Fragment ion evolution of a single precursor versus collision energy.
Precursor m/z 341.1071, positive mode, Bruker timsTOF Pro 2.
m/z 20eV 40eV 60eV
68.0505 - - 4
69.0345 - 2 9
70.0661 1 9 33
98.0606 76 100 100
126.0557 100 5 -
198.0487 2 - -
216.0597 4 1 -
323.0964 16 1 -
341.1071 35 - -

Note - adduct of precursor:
[M+H]+
Give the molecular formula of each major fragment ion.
323.0964 C16H17ClFN2O2+; 98.0606 C5H8NO+; 70.0661 C4H8N+
Neutral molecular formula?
C16H18ClFN2O3
Identify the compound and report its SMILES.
O=C1CCCN1CC(=O)N1CCOC(c2ccc(F)cc2Cl)C1
